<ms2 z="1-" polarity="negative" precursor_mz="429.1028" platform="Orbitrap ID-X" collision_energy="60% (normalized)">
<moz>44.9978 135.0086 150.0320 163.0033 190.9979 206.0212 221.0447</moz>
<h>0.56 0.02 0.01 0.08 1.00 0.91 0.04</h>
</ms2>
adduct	[M+HCOO]-
neutral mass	384.1056
fragments	221.0447 C11H9O5-; 206.0212 C10H6O5-; 44.9978 CHO2-
formula	C17H20O10
name	Calycanthoside
smiles	COc1cc2ccc(=O)oc2c(OC)c1OC1OC(CO)C(O)C(O)C1O
